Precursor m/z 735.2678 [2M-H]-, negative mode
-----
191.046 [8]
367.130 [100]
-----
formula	C20H20N2O5
fragments	367.130 C20H19N2O5-, 191.046 C9H7N2O3-
smiles	Cc1cccc(CC(CNC(=O)c2ccc3c(c2)OCC(=O)N3)C(=O)O)c1
name	2-[(3-methylphenyl)methyl]-3-[(3-oxo-3,4-dihydro-2H-1,4-benzoxazin-7-yl)formamido]propanoic acid
instrument	Bruker timsTOF Pro 2
collision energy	40 eV
ccs	264.5
